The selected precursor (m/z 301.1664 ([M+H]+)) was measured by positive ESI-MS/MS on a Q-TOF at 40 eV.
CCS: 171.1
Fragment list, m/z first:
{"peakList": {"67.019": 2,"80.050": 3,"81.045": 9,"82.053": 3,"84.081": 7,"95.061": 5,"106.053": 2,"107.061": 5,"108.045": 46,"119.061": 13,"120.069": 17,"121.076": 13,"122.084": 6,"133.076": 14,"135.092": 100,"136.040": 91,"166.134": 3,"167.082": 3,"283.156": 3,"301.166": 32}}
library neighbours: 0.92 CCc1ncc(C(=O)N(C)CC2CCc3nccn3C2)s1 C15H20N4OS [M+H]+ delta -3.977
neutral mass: 300.1586
candidate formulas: C9H20N10S (-0.6 ppm), C11H23F3N4S (-1.4 ppm), C16H20N4O2 (+1.7 ppm), C10H22F2N4O4 (-6.0 ppm), C12H26ClFN2O3 (-8.2 ppm); 26 CHNOPSFCl formulas within 10 ppm
formula: C16H20N4O2
smiles: Cc1cc(C(=O)N(C)CC2CCc3nccn3C2)cc(O)n1
name: 2-hydroxy-N-({5H,6H,7H,8H-imidazo[1,2-a]pyridin-6-yl}methyl)-N,6-dimethylpyridine-4-carboxamide
